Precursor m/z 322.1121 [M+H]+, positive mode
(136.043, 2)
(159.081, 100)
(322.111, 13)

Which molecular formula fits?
C16H19NO4S
Annotated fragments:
159.081 C11H11O+
Precursor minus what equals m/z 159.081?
C5H9NO3S
Assigned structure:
Cc1cc(C)c2c(CC(=O)NC3CCS(=O)(=O)C3)coc2c1
Chemical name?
2-(4,6-dimethyl-1-benzofuran-3-yl)-N-(1,1-dioxo-1lambda6-thiolan-3-yl)acetamide
Instrument:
Bruker timsTOF Pro 2
Energy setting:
20 eV
